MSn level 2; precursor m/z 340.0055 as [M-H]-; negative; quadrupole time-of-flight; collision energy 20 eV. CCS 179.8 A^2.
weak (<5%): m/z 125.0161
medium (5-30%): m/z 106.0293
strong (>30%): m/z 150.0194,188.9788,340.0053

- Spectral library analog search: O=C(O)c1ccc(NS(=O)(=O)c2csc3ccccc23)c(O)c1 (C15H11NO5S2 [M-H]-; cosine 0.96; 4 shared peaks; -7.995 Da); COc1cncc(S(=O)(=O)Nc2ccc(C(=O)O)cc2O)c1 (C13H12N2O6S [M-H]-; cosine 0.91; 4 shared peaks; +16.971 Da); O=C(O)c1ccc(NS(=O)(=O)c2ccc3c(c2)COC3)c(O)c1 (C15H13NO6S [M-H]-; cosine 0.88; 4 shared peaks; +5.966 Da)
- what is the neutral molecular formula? C14H12ClNO5S
- Which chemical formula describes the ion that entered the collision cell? C14H11ClNO5S-
- Notes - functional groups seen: carboxylic acid, phenol, aniline nitrogen, sulfonamide, benzene ring, aryl chloride
- What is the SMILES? Cc1ccc(Cl)cc1S(=O)(=O)Nc1ccc(C(=O)O)cc1O
